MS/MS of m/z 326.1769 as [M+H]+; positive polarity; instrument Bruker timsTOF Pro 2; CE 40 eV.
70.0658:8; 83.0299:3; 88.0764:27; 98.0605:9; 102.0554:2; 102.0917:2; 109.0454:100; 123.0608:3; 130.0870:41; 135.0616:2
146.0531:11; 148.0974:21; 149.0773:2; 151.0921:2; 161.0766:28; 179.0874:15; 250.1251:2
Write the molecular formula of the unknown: C17H24FNO4. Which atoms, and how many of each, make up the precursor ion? C17H25FNO4+. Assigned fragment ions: 161.0766 C11H10F+, 148.0974 C6H14NO3+, 130.0870 C6H12NO2+, 109.0454 C7H6F+, 88.0764 C4H10NO+. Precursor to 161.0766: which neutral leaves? C6H15NO4. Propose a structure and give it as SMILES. COC(=O)C(C(C)O)N(C)C(=O)CC(C)Cc1cccc(F)c1.
